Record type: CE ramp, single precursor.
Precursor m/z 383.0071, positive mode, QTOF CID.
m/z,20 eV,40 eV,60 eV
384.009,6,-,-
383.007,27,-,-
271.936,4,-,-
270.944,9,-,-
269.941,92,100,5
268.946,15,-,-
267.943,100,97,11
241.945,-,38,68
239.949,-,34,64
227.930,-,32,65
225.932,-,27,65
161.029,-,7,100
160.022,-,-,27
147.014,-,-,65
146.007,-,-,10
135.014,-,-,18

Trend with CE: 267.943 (C10H7BrNOS+) dominant early, 161.029 (C9H7NS+) dominant late.
- State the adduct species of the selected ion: [M+H]+
- Based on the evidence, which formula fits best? C15H15BrN2O3S
- Report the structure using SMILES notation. O=C(O)C1CCCN1C(=O)CCc1nc2cc(Br)ccc2s1
